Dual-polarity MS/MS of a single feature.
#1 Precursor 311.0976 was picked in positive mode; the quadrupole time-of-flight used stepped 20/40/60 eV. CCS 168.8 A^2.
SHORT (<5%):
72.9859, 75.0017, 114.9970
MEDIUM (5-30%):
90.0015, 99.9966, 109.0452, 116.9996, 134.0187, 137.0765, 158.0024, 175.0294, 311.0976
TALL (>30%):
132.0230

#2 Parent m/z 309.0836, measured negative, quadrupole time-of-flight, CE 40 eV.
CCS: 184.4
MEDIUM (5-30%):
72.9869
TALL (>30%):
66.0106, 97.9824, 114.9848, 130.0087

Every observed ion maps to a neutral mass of 310.0903 from 311.0976 as [M+H]+, 310.0909 from 309.0836 as [M-H]-.
FORMULA: C13H15FN4O2S
FRAGMENTS: from the [M+H]+ precursor, 158.0024 C4H4N3O2S+; 137.0765 C9H10F+; 132.0230 C3H6N3OS+; 109.0452 C7H6F+; 99.9966 C2H2N3S+
SMILES: COc1nnc(NC(=O)NC(C)(C)c2cccc(F)c2)s1
